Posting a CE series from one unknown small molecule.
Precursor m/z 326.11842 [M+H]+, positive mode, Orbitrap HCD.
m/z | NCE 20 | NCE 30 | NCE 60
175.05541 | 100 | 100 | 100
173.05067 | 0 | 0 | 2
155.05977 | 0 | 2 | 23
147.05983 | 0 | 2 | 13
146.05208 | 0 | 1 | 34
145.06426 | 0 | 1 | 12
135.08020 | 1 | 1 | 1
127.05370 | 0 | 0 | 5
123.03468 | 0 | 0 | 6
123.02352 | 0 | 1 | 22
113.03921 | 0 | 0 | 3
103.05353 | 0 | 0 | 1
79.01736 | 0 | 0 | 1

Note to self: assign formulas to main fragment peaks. 175.05541 C11H8FO+; 147.05983 C10H8F+; 146.05208 C10H7F+; 145.06426 C10H9O+
What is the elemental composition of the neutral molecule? C19H16FNO3
Canonical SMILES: O=C(O)c1ccc(CNCc2ccc(-c3ccccc3F)o2)cc1
